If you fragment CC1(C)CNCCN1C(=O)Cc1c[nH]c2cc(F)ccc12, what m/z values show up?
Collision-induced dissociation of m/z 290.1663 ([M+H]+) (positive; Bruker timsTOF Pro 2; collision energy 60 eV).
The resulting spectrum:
strong (>30%): 148.056
medium (5-30%): 101.039 128.050 146.041
weak (<5%): 75.023 121.046
